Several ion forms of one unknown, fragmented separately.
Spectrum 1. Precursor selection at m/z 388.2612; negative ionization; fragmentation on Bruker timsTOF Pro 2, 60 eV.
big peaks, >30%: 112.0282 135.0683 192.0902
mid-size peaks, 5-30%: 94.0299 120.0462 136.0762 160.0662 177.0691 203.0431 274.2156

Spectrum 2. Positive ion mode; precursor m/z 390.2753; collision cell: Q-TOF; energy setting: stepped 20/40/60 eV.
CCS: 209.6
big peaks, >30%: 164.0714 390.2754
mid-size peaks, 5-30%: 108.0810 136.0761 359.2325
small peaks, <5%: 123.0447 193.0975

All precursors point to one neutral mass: 389.2685 from 388.2612 as [M-H]-; 389.2680 from 390.2753 as [M+H]+.
- What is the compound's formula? C22H35N3O3
- For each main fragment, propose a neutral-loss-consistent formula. from the [M+H]+ precursor, 359.2325 C21H31N2O3+, 193.0975 C10H13N2O2+, 164.0714 C9H10NO2+, 136.0761 C8H10NO+, 108.0810 C7H10N+
- SMILES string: CCc1cc(C(=O)N(CC(=O)NC)CC2CCC(C(C)C)CC2)cn(C)c1=O
